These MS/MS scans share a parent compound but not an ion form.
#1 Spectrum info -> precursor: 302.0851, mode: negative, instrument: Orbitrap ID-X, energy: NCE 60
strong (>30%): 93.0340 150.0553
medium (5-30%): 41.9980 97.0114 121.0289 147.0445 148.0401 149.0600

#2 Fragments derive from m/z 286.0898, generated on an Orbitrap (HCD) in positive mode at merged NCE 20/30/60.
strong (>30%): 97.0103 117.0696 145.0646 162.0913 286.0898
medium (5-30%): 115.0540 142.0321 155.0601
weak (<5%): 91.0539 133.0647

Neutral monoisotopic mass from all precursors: 303.0924 from 302.0851 as [M-H]-, 303.0931 from 286.0898 as [M+H-H2O]+.
- Elemental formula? C16H17NO3S
- Label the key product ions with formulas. from the [M-H]- precursor, 150.0553 C8H8NO2-, 147.0445 C9H7O2-, 121.0289 C7H5O2-, 93.0340 C6H5O-, 41.9980 CNO-
- Which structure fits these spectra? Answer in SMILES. O=C(Cc1cccs1)NCC1(O)CCOc2ccccc21
